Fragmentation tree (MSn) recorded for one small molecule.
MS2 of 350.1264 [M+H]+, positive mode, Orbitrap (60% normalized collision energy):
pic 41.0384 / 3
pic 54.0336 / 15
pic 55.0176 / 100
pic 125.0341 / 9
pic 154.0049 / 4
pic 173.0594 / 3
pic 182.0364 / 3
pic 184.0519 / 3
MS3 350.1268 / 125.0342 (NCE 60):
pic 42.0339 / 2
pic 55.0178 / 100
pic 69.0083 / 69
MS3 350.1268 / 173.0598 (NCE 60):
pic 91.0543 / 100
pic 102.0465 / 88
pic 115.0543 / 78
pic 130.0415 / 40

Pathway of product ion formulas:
C17H21ClN3O3+, minus C12H16ClNO gives C5H5N2O2+
C17H21ClN3O3+, minus C6H12ClN3O gives C11H9O2+
{"formula": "C17H20ClN3O3", "smiles": "CC1CN(C(=O)CCc2nc(C(C)C)no2)c2cccc(Cl)c2O1"}
